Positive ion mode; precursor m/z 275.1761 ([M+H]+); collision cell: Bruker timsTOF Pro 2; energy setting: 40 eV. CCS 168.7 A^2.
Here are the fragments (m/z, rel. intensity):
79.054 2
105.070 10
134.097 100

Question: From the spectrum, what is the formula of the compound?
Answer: C16H22N2O2
Question: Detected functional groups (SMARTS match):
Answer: amide; lactam; benzene ring
Question: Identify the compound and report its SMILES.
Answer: Cc1cccc(N2CC(C(=O)NC(C)C)CC2=O)c1C
